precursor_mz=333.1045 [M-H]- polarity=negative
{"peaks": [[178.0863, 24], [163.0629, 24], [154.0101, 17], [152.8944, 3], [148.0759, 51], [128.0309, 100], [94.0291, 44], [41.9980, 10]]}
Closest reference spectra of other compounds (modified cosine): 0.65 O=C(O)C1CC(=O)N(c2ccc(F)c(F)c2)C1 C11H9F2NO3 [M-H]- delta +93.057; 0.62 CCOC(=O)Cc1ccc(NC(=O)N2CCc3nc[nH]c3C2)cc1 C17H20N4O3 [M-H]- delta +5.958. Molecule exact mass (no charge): 334.1129. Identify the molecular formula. C17H16F2N2O3. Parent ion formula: C17H15F2N2O3-. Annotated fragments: 148.0759 C9H10NO-, 128.0309 C6H4F2N-, 94.0291 C5H4NO-. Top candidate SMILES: COc1cc(=O)n2c(c1C(=O)Nc1cc(F)cc(F)c1)CCCC2. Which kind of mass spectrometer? Orbitrap ID-X. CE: 45% (normalized).
